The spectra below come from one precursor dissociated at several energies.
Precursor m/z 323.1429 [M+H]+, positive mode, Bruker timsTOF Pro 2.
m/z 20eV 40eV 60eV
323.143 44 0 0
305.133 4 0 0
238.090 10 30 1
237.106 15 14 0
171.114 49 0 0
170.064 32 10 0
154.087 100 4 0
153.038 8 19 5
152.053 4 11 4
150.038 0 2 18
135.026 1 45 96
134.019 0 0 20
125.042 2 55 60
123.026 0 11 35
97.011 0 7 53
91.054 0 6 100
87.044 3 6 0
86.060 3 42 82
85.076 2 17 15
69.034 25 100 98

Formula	C16H22N2O3S
Smiles	O=C(CCCNC(=O)C1CC1)NCC1OCCc2sccc21
